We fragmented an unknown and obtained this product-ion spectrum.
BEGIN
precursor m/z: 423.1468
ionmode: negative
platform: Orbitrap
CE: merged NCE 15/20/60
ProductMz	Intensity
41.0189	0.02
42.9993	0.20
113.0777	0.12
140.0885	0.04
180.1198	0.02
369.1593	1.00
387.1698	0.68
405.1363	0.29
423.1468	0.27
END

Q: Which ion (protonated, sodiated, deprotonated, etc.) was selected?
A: [M+Cl]-
Q: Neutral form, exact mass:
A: 388.1781
Q: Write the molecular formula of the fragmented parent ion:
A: C17H24BClF3N2O4-
Q: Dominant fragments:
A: 387.1698 C17H23BF3N2O4-, 369.1593 C17H21BF3N2O3-, 140.0885 C6H11BNO2-, 113.0777 C5H10BO2-, 42.9993 BO2-
Q: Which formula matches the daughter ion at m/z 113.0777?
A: C5H10BO2-
Q: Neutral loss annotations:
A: ClH (hydrogen chloride) to 387.1698
Q: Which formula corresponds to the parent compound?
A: C17H24BF3N2O4
Q: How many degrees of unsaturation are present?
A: 6
Q: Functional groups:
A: amide, benzene ring, trifluoromethyl
Q: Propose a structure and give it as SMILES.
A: CC(C)CC(NC(=O)C(C)(C)NC(=O)c1ccccc1C(F)(F)F)B(O)O
